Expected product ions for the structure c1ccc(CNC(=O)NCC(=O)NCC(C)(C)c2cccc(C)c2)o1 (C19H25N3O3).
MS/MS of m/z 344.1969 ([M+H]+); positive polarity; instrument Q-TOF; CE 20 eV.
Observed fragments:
strong (>30%): 221.1653 [C13H21N2O+]
medium (5-30%): 147.1172 [C11H15+] 164.1438 [C11H18N+]
weak (<5%): 81.0342 [C5H5O+] 247.1448 [C14H19N2O2+]
